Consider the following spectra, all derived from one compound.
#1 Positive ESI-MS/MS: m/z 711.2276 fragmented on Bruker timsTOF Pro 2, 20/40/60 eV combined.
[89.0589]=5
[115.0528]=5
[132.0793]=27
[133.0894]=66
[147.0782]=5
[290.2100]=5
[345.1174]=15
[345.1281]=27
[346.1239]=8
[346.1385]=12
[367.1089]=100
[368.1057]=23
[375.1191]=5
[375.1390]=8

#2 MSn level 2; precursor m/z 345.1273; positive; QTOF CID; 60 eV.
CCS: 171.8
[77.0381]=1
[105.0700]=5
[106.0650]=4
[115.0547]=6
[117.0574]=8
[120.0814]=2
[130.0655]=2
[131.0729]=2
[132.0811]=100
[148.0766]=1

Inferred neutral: 344.1192 from 711.2276 as [2M+Na]+; 344.1200 from 345.1273 as [M+H]+
1. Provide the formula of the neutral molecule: C18H20N2O3S
2. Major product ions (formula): from the [2M+Na]+ precursor, 367.1089 C18H20N2NaO3S+, 133.0894 C9H11N+
3. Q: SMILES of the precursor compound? CC(=O)Nc1cc(S(=O)(=O)Nc2ccc3c(c2)CCC3)ccc1C
4. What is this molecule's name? N-{5-[(2,3-dihydro-1H-inden-5-yl)sulfamoyl]-2-methylphenyl}acetamide
